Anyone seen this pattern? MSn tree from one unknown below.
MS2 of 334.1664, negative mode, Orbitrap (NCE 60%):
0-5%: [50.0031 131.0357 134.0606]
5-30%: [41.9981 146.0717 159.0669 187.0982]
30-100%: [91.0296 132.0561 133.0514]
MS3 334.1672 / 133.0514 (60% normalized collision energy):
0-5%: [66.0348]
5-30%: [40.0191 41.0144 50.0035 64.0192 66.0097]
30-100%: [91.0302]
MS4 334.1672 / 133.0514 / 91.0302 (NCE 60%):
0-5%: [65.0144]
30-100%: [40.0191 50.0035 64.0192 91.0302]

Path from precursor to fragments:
C19H20N5O-, minus C13H15NO gives C6H5N4-, minus CH2N2 gives C5H3N2-
What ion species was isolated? [M-H]-. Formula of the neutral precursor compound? C19H21N5O. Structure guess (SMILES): Cc1ccc(C(=O)N2CCC(Nc3ncnn4cccc34)CC2)cc1. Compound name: 1-(4-methylbenzoyl)-N-{pyrrolo[2,1-f][1,2,4]triazin-4-yl}piperidin-4-amine.
